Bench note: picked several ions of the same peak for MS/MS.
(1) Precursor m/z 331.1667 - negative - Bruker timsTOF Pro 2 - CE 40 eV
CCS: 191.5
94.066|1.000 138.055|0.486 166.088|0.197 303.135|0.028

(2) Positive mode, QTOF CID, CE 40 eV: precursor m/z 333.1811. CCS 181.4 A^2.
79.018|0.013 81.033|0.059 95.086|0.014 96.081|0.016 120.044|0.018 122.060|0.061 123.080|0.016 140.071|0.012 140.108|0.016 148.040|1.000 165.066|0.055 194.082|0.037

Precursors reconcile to 332.1740 from 331.1667 as [M-H]-, 332.1738 from 333.1811 as [M+H]+.
Q: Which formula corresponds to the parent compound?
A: C18H24N2O4
Q: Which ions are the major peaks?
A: from the [M+H]+ precursor, 194.082 C10H12NO3+; 165.066 C8H9N2O2+; 148.040 C8H6NO2+; 122.060 C7H8NO+; 81.033 C5H5O+
Q: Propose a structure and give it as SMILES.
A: CCOC(=O)c1[nH]c(C)c(C(=O)NC(C)CCc2ccco2)c1C
